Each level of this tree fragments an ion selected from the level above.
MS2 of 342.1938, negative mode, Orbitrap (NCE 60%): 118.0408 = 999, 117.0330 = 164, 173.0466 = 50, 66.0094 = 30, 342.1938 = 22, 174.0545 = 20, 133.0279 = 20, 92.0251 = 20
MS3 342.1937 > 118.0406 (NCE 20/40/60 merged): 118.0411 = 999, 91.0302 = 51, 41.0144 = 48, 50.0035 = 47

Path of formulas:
C18H24N5O2- -(C12H20N2O2)-> C6H4N3-
adduct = [M-H]-
formula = C18H25N5O2
smiles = c12ccc(C(=O)NCC3(N4CCCCC4)CCOCC3)nc1nc[nH]2
